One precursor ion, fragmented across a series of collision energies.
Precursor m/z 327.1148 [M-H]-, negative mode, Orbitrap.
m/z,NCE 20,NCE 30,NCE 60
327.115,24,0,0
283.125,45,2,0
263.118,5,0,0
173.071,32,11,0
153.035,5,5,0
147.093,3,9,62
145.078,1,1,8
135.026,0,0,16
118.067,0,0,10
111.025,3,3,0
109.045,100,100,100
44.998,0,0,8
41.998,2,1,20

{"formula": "C18H17FN2O3", "smiles": "O=C(Cc1ccc(F)cc1)NCc1ccc(C(=O)O)c(C2CC2)n1"}
